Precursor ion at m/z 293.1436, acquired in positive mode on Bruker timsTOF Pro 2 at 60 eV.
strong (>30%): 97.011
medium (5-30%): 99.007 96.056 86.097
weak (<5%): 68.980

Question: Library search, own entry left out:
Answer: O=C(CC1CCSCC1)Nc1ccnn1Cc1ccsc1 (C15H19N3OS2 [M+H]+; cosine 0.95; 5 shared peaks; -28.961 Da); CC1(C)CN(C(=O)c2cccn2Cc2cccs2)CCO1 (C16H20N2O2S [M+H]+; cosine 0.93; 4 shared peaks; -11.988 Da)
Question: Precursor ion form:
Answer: [M+H]+
Question: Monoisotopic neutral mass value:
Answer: 292.1358
Question: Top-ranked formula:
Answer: C14H20N4OS
Question: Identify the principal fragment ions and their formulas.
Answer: 97.011 C5H5S+, 96.056 C4H6N3+, 86.097 C5H12N+
Question: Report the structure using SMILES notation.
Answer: CC(C)N(C)CC(=O)Nc1ccnn1Cc1ccsc1
